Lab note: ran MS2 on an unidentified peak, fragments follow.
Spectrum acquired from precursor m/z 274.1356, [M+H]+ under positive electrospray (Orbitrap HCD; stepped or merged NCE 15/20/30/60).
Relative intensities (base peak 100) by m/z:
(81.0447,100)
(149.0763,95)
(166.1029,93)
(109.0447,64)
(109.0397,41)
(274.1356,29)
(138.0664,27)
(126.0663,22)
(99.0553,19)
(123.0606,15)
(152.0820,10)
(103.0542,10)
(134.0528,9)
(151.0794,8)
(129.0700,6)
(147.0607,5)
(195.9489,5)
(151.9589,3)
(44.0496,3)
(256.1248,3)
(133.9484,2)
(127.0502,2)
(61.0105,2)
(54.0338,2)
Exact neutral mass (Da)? 273.1277. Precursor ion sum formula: C15H17FN3O+. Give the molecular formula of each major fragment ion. 166.1029 C10H13FN+, 149.0763 C10H10F+, 138.0664 C6H8N3O+, 126.0663 C5H8N3O+, 123.0606 C8H8F+, 109.0447 C7H6F+, 109.0397 C5H5N2O+, 81.0447 C4H5N2+. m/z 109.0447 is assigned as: C7H6F+. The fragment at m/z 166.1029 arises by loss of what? C5H4N2O. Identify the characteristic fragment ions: 109.0447 = fluorobenzyl. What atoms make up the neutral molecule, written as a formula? C15H16FN3O. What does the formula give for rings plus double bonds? 9. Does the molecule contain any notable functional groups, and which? amide; benzene ring; pyrazole; aryl fluoride. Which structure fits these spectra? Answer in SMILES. CC1(c2ccc(F)cc2)CC1NC(=O)Cc1ccn[nH]1. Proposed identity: N-[2-(4-fluorophenyl)-2-methylcyclopropyl]-2-(1H-pyrazol-5-yl)acetamide.
